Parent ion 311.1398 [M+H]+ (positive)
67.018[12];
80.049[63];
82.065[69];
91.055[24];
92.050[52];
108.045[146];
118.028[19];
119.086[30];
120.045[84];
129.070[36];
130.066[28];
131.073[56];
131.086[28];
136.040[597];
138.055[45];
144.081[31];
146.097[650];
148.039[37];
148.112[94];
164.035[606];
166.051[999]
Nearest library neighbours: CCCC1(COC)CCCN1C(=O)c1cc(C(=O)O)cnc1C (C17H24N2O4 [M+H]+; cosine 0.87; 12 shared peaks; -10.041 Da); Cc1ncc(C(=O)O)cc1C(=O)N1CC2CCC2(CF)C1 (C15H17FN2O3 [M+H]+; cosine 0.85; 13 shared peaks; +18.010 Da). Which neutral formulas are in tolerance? C12H24Cl2N4O (-0.6 ppm), C18H18N2O3 (+2.5 ppm), C16H20F2N2S (+3.2 ppm), C13H27ClN2S2 (+6.8 ppm), C13H24F2N2S2 (-7.7 ppm); 39 CHNOPSFCl formulas within 10 ppm. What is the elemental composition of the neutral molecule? C18H18N2O3. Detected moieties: carboxylic acid, amide, benzene ring, pyridine. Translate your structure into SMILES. Cc1ncc(C(=O)O)cc1C(=O)N1Cc2ccccc2C(C)C1. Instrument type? Bruker timsTOF Pro 2. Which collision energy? 40 eV. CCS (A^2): 177.6.
